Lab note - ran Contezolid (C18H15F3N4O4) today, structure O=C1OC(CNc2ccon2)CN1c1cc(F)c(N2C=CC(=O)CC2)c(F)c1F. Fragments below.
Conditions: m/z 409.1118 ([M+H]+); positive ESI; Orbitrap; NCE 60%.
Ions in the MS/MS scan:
123.0548	100	C6H7N2O+
97.0393	82	C4H5N2O+
173.0318	56	C7H4F3N2+
269.0529	54	C12H8F3N2O2+
161.0316	54	C6H4F3N2+
243.0727	51
225.0632	50	C11H8F3N2+
251.0424	49	C12H6F3N2O+
199.0472	46	C9H6F3N2+
55.0176	45	C3H3O+
184.0365	38	C9H5F3N+
263.0784	37	C14H10F3N2+
68.0491	37	C4H6N+
227.0540	36
211.0475	35	C10H6F3N2+
111.0549	35	C5H7N2O+
255.0739	31	C12H10F3N2O+
254.0782	31
85.0392	28	C3H5N2O+
187.0475	28	C8H6F3N2+
